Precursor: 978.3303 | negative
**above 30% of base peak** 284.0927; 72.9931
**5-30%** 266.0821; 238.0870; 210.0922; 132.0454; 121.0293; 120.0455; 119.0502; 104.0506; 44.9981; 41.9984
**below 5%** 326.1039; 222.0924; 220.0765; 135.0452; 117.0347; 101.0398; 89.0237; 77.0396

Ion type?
[M+Cl]-
Molecular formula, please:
C50H57NO17
Label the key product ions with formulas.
284.0927 C16H14NO4-, 210.0922 C14H12NO-, 121.0293 C7H5O2-
Chemical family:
Lipids and lipid-like molecules / Prenol lipids
Name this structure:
10-Deacetyl-7-xylosyl Paclitaxel
Give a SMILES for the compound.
CC(=O)OC12COC1CC(OC1OCC(O)C(O)C1O)C1(C)C(=O)C(O)C3=C(C)C(OC(=O)C(O)C(NC(=O)c4ccccc4)c4ccccc4)CC(O)(C(OC(=O)c4ccccc4)C21)C3(C)C
Found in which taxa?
Taxus cuspidata, Taxus baccata, Taxus wallichiana
Which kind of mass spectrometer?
Orbitrap ID-X, MSn scans merged into one pseudo-MS2
CE:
merged NCE 20/30/40/60
